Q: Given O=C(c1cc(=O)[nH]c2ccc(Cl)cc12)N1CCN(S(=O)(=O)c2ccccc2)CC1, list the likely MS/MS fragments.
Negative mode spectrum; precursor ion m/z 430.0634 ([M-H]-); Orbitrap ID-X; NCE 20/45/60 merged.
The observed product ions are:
Ion m/z = 430.063 288.055 247.027 233.013 198.044 191.014 178.006 142.030 141.001 61.988
Relative = 100 27 23 12 2 4 55 5 5 5
label = [C20H17ClN3O4S-] [C14H11ClN3O2-] [C12H8ClN2O2-] [C11H6ClN2O2-] - - [C9H5ClNO-] [C9H4NO-] [C6H5O2S-] -
